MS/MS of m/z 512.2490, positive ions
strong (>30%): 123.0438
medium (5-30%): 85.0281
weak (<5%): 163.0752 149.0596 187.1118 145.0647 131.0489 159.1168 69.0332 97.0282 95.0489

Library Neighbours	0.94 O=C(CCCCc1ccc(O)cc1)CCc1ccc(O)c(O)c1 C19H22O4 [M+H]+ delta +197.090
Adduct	[M+NH4]+
Formula	C25H34O10
Precursor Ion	C25H38NO10+
Groups	phenol; alcohol; glycoside; benzene ring
Name	Rubranoside A
Smiles	OCC1OC(OC(CCCCc2ccc(O)c(O)c2)CCc2ccc(O)c(O)c2)C(O)C(O)C1O
Main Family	Betulaceae
Instrument	Orbitrap ID-X
Collision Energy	NCE 60%
